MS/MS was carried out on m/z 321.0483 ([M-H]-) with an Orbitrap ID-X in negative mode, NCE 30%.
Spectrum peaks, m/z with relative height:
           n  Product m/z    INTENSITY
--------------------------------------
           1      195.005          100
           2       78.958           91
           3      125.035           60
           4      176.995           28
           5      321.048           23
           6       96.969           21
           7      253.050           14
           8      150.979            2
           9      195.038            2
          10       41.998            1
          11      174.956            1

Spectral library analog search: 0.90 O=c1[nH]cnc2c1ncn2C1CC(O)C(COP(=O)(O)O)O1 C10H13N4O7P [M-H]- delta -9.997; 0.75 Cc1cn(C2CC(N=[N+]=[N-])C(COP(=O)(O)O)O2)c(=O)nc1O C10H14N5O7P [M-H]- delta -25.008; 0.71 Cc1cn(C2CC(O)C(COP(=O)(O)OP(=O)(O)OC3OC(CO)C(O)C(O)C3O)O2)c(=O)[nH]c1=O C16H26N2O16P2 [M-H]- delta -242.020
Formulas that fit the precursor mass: C12H16ClFN2O3S (+0.5 ppm), C12H10N4O7 (+1.9 ppm), C10H15N2O8P (-3.2 ppm), C11H15ClN2O7 (-3.7 ppm), C21H7FN2O (+4.1 ppm); 49 CHNOPSFCl formulas within 5 ppm
What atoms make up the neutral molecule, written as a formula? C10H15N2O8P
Peak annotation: 125.035 C5H5N2O2-, 96.969 H2O4P-, 78.958 O3P-
Assign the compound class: Nucleosides, nucleotides, and analogues / Pyrimidine nucleotides
Present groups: alcohol; phosphate; pyrimidine
Write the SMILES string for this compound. Cc1cn(C2CC(O)C(COP(=O)(O)O)O2)c(=O)[nH]c1=O
Identified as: 5'-Thymidylic acid
